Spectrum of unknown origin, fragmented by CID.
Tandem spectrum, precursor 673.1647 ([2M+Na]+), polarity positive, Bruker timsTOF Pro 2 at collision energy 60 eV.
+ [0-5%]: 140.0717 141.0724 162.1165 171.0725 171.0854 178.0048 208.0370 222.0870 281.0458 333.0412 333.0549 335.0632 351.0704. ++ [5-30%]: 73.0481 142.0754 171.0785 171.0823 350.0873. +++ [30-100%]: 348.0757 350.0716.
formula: C19H16ClNO2
smiles: COc1ccc2ccccc2c1CNC(=O)c1ccccc1Cl
